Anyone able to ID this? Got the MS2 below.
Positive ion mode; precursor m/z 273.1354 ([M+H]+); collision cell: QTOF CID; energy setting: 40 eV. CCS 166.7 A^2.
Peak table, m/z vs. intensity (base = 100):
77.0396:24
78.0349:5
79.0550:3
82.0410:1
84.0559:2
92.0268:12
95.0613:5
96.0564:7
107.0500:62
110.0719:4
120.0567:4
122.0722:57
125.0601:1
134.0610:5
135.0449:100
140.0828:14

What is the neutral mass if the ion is [M+H]+? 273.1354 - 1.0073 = 272.1281 Da.
We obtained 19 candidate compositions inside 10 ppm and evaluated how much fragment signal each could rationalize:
C11H17FN4O3 -1.3 ppm, 100%
C14H16N4O2 +2.9 ppm, 100%
C12H21N2O3P -3.1 ppm, 100%
Tied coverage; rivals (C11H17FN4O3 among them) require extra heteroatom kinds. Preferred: C14H16N4O2, +2.9 ppm, RDBE 9.
Reading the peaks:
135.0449 C8H7O2+, loss of C6H10N4; methylenedioxybenzyl or methoxybenzoyl
122.0722 C6H8N3+, loss of C8H9NO2
107.0500 C7H7O+, loss of C7H10N4O
96.0564 C4H6N3+, loss of C10H11NO2
77.0396 C6H5+, loss of C8H12N4O2; phenyl
Our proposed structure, COc1cccc(C(=O)NC2CCc3ncnn3C2)c1, matches the formula C14H16N4O2.
Chiral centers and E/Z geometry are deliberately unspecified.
